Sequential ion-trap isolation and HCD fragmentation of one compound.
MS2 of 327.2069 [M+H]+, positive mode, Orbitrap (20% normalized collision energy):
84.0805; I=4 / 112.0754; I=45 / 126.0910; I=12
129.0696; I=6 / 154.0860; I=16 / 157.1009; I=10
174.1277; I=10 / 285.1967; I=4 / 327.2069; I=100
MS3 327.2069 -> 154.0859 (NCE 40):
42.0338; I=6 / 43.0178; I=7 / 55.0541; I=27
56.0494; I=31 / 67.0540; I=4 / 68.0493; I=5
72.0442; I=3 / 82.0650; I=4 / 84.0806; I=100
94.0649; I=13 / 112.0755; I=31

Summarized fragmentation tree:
C20H27N2O2+ -(C12H15N)-> C8H12NO2+
Determine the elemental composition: C20H26N2O2. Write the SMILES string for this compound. C1(C(=O)N2CC3(CC(c4ccccc4)C3)C2)CCN(C(C)=O)CC1.
